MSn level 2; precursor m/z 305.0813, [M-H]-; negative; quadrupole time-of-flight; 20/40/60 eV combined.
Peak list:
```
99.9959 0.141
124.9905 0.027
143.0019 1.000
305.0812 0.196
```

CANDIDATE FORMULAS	C14H15ClN4O2 (+0.7 ppm), C9H18ClF3N4S (-2.3 ppm), C20H10N4 (-6.4 ppm), C9H17F3N2O4S (+8.0 ppm), C14H20ClFO2S (+9.5 ppm); 66 CHNOPSFCl formulas within 10 ppm
FORMULA	C14H15ClN4O2
FRAGMENTS	143.0019 C5H4ClN2O-, 99.9959 C4H3ClN-
SMILES	O=C(CCNC(=O)c1cc(Cl)c[nH]1)NCc1ccccn1
NAME	3-[(4-chloro-1H-pyrrol-2-yl)formamido]-N-[(pyridin-2-yl)methyl]propanamide
